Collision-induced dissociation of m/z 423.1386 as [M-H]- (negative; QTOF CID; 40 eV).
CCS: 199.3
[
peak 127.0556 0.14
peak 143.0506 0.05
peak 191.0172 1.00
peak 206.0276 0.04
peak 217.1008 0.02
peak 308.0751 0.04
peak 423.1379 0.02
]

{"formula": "C23H24N2O4S", "groups": "amide, sulfonamide, benzene ring, morpholine", "smiles": "O=C(C(Cc1ccccc1)NS(=O)(=O)c1ccc2ccccc2c1)N1CCOCC1"}
